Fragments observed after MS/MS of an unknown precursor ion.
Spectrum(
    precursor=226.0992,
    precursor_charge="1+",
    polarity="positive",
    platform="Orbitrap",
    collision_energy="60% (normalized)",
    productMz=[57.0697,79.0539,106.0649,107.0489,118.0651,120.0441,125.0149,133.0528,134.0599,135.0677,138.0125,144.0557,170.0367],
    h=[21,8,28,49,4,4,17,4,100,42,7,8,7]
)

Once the [M+H-H2O]+ adduct is accounted for, M = 226.0992 + 17.0033 = 243.1025 Da.
My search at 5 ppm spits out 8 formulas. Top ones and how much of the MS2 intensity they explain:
C11H18NO3P +0.2 ppm, 94%
C12H18ClNO2 -0.5 ppm, 94%
C10H14FN3O3 +2.3 ppm, 93%
C7H15F2N3O4 -2.4 ppm, 13%
Explained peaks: C12H18ClNO2 ties C11H18NO3P. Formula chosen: C12H18ClNO2 (-0.5 ppm, RDBE 4).
Reading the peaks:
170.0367 C8H9ClNO+, loss of butene (C4H8)
135.0677 C8H9NO+, loss of C4H8Cl
134.0599 C8H8NO+, loss of C4H9Cl
125.0149 C7H6Cl+, loss of C5H11NO; chlorobenzyl
120.0441 C7H6NO+, loss of C5H11Cl
107.0489 C7H7O+, loss of C5H10ClN
106.0649 C7H8N+, loss of C5H9ClO
79.0539 C6H7+, loss of C6H10ClNO
57.0697 C4H9+, loss of C8H8ClNO; butyl cation
The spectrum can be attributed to Hoku-81, C12H18ClNO2, CC(C)(C)NCC(O)c1ccc(O)cc1Cl.
No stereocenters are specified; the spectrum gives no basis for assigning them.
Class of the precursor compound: Phenols / Halophenols
